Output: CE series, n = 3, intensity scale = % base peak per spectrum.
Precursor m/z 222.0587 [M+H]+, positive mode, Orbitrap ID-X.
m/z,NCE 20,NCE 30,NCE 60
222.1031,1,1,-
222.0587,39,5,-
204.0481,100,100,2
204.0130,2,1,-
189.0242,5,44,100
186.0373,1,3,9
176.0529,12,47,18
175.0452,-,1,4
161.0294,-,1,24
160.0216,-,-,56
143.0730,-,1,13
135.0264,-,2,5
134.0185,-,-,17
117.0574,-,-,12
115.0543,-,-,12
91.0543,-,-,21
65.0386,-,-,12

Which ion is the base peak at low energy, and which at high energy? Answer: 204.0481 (C11H10NOS+) and 189.0242 (C10H7NOS+), respectively.
FRAGMENTS	204.0481 C11H10NOS+, 189.0242 C10H7NOS+, 176.0529 C10H10NS+, 161.0294 C9H7NS+, 160.0216 C9H6NS+, 65.0386 C5H5+
FORMULA	C11H11NO2S
SMILES	Cc1ccc(C)n1-c1ccsc1C(=O)O
NAME	3-(2,5-dimethyl-1H-pyrrol-1-yl)thiophene-2-carboxylic acid
